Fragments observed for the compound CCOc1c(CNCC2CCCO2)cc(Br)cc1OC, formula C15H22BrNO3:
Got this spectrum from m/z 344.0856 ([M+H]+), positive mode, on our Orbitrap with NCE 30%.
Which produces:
{"productMz": [108.0569, 134.0726, 135.0442, 136.0519, 164.0832, 186.9753, 212.9547, 212.9912, 213.9625, 214.9704, 227.9782, 243.0016], "intensity": [0.19, 0.11, 0.02, 0.80, 0.20, 0.06, 0.05, 0.07, 0.23, 0.29, 0.11, 1.00]}
